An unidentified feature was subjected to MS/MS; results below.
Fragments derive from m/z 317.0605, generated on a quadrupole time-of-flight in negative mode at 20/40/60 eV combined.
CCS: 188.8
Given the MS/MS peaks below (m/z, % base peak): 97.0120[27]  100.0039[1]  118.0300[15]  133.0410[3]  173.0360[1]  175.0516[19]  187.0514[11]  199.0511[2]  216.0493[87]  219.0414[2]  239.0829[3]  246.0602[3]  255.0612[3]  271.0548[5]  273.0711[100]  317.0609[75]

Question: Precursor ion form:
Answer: [M-H]-
Question: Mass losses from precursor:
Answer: CO2 (carbon dioxide) to 273.0711
Question: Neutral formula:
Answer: C15H14N2O4S
Question: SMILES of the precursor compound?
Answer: Cc1csc(C(=O)Nc2ccc(C(=O)NCC(=O)O)cc2)c1
